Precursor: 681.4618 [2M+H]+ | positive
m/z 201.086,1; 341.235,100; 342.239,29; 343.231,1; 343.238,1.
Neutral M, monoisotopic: 340.2263. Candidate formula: C20H28N4O. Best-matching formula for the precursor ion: C40H57N8O2+. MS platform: Bruker timsTOF Pro 2. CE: 20 eV. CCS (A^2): 276.3.
